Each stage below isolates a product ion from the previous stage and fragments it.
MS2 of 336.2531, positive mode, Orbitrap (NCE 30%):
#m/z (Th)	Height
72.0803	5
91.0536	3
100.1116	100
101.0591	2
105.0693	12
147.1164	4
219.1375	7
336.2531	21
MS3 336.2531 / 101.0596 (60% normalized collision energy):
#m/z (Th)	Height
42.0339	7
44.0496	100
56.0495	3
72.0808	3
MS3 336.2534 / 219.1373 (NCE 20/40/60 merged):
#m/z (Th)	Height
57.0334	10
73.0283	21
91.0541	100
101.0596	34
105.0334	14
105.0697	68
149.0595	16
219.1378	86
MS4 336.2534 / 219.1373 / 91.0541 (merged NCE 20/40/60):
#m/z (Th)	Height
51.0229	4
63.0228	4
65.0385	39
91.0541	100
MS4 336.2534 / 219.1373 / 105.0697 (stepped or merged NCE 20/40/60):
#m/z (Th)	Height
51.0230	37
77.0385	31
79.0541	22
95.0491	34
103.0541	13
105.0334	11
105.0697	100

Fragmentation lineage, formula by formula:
C20H34NO3+, minus C15H25NO gives C5H9O2+
C20H34NO3+, minus C6H15NO gives C14H19O2+, minus C7H12O2 gives C7H7+
C20H34NO3+, minus C6H15NO gives C14H19O2+, minus C6H10O2 gives C8H9+
ADDUCT: [M+H]+
FORMULA: C20H33NO3
SMILES: c1(C(CC)(CC)C(=O)OCCOCCN(CC)CC)ccccc1
NAME: Oxeladin
